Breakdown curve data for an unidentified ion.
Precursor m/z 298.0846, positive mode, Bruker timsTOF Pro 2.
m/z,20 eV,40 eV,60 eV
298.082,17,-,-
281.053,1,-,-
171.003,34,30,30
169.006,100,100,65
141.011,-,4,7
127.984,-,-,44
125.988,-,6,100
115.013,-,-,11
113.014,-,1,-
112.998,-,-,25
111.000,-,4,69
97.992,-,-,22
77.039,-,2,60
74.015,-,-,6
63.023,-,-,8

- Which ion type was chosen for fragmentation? [M+K]+
- Can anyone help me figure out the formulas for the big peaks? 169.006 C9H6KO+, 77.039 C6H5+
- Composition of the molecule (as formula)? C15H17NO3
- Report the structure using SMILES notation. O=C(O)CCc1ccc(NC(=O)C2CC=CC2)cc1
